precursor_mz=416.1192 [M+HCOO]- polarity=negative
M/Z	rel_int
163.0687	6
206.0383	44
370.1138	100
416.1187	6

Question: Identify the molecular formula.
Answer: C17H20ClF2N3O2
Question: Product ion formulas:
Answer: 370.1138 C17H19ClF2N3O2-; 163.0687 C6H9F2N2O-
Question: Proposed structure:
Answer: CN1C(=O)CC(NC(=O)NCCC2CC2(F)F)C1c1ccc(Cl)cc1
Question: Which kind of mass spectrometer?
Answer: Bruker timsTOF Pro 2
Question: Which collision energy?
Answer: 20 eV
Question: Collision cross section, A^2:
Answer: 195.6
